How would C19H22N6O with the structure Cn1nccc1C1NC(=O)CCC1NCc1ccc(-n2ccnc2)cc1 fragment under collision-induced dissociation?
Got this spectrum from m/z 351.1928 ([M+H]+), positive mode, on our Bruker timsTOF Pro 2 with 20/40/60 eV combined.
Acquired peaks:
89.039 (20, C7H5+), 90.047 (33, C7H6+), 95.061 (33, C5H7N2+), 103.055 (53, C8H7+), 130.066 (235, C9H8N+), 157.077 (991, C10H9N2+), 351.195 (999, C19H23N6O+)
